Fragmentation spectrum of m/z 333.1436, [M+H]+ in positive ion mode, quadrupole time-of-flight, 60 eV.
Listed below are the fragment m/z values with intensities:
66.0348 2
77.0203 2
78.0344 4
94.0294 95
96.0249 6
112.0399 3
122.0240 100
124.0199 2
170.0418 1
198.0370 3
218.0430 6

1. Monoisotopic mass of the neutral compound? 332.1348
2. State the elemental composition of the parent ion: C15H20F3N2O3+
3. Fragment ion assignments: 218.0430 C9H7F3NO2+; 122.0240 C6H4NO2+; 78.0344 C5H4N+
4. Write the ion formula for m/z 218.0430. C9H7F3NO2+
5. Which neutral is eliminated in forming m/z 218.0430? C6H13NO
6. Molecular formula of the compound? C15H19F3N2O3
7. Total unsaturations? 6
8. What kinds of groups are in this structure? amide, methoxy, pyridine, trifluoromethyl
9. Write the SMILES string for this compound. COC1(CNC(=O)c2cccnc2OC(C)C(F)(F)F)CCC1
